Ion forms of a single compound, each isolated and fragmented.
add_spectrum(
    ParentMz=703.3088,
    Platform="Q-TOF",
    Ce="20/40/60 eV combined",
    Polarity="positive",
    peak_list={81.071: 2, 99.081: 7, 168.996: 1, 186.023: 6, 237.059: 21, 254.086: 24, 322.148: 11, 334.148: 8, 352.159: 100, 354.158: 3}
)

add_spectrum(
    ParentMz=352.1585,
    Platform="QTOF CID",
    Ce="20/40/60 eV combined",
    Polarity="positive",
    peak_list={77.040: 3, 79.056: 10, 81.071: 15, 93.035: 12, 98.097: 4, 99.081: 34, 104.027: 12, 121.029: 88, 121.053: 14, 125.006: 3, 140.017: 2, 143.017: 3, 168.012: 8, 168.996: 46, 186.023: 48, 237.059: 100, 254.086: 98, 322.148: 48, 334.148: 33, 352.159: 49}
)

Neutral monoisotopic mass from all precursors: 351.1508 from 703.3088 as [2M+H]+, 351.1512 from 352.1585 as [M+H]+.
{"formula": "C18H25NO4S", "fragments": "from the [2M+H]+ precursor, 352.159 C18H26NO4S+, 322.148 C17H24NO3S+, 254.086 C12H16NO3S+, 237.059 C12H13O3S+, 99.081 C6H11O+", "smiles": "C(NC(=O)c1ccc(S(=O)(=O)C2CCCC2)cc1)C1(CCO)CC1"}
